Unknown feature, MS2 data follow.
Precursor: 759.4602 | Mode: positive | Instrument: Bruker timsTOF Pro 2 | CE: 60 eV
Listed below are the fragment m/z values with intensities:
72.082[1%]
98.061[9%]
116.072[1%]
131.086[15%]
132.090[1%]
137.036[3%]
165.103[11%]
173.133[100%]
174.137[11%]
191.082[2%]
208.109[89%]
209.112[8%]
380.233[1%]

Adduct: [2M+H]+
Formula: C23H29N3O2
Smiles: CC(C)c1ccc2c(c1)C(NC(=O)c1c[nH]c(C(=O)N3CCCC3)c1)CCC2
